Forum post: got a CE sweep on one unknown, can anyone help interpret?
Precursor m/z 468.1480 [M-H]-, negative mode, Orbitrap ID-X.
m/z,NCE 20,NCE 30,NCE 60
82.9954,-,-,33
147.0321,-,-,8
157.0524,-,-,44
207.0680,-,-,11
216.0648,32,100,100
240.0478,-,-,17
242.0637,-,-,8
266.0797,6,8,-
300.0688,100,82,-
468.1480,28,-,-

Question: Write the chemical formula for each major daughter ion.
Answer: 300.0688 C16H14NO3S-; 240.0478 C14H10NOS-; 82.9954 C4H3S-
Question: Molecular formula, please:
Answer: C25H27NO6S
Question: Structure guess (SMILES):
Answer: COC(=O)C1=C(C)NC2=C(C(=O)CC(c3cccs3)C2)C1c1ccc(OC)c(OC)c1OC
